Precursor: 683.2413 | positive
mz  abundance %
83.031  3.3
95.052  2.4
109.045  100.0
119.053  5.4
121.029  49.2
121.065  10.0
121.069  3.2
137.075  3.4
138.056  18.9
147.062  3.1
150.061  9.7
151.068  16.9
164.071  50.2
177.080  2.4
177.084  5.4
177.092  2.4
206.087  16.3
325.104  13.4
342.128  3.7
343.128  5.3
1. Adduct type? [2M+H]+
2. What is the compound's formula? C18H16FN3O3
3. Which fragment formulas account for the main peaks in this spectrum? 121.065 C8H9O+, 109.045 C7H6F+
4. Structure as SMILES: CC(Oc1ccc(C(N)=O)cc1)c1nc(Cc2ccc(F)cc2)no1
5. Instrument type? Bruker timsTOF Pro 2
6. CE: 60 eV
7. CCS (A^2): 244.6
